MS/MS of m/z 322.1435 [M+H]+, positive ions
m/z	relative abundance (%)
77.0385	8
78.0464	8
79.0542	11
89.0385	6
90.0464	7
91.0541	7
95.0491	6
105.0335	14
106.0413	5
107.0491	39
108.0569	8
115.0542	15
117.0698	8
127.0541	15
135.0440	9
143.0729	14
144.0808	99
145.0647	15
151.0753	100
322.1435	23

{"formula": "C20H19NO3", "fragments": "151.0753 C9H11O2+; 144.0808 C10H10N+; 107.0491 C7H7O+", "smiles": "COc1ccc(CC(=O)Nc2cccc3ccccc23)cc1OC", "instrument": "Orbitrap ID-X, MSn scans merged into one pseudo-MS2", "collision_energy": "NCE 20/30/40/60 merged"}
